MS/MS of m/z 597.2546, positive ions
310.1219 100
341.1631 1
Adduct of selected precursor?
[2M+Na]+
Empirical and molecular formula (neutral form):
C17H18FNO2
What's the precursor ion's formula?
C34H36F2N2NaO4+
Which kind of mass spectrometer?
Bruker timsTOF Pro 2
Collision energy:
stepped 20/40/60 eV
CCS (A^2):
235.2
